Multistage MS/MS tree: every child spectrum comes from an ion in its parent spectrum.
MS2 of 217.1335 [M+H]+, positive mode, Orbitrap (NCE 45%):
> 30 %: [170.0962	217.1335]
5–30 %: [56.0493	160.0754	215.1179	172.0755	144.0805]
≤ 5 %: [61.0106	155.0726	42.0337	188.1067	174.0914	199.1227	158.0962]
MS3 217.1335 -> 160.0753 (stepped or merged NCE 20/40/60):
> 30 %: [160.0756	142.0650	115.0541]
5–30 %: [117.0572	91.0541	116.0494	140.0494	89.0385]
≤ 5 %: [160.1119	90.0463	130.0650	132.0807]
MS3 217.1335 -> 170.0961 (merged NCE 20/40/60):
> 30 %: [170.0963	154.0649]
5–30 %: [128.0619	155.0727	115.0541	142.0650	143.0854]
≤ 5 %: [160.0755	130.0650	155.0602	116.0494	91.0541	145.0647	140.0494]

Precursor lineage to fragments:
C13H17N2O+ -(C3H7N)-> C10H10NO+
C13H17N2O+ -(CH5NO)-> C12H12N+
1. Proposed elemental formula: C13H16N2O
2. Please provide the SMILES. Cc1ccc2c(c1)NC(=O)C21CCNCC1
